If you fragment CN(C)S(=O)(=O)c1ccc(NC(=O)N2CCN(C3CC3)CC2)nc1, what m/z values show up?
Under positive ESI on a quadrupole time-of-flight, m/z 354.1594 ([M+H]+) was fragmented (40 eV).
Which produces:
- MINOR (below 5%): 153.103, 109.040, 84.081, 78.034
- MODERATE (5-30%): 137.035, 136.027, 121.040, 120.032, 98.097
- MAJOR (above 30% of base peak): 228.045, 185.002, 127.123
Collision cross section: 192.1
